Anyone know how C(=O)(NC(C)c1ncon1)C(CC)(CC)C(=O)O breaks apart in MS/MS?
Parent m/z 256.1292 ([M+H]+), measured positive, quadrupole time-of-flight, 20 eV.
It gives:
[69.070, 13]
[97.040, 42]
[97.065, 12]
[114.067, 68]
[115.074, 22]
[140.046, 100]
[210.125, 37]
[238.119, 18]
Ion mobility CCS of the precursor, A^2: 152.8
